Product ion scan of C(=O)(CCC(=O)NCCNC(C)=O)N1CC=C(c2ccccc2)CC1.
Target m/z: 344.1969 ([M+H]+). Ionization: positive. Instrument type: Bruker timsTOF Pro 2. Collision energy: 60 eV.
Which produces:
128.063 / 100%, 86.060 / 40%, 143.086 / 26%, 127.055 / 19%,
84.044 / 18%, 115.055 / 16%, 126.056 / 15%, 141.070 / 5%,
91.054 / 5%, 98.060 / 4%, 112.039 / 3%, 125.071 / 2%
